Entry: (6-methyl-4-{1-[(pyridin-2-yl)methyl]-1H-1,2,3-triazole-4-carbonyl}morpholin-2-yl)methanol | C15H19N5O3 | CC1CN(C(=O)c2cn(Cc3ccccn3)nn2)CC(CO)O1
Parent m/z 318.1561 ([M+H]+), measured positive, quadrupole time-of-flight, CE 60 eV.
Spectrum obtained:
(65.039, 114)
(78.034, 47)
(80.050, 23)
(92.050, 1000)
(94.064, 26)
(104.050, 38)
(122.071, 24)
(131.061, 104)
(178.133, 20)
Collision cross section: 174.3
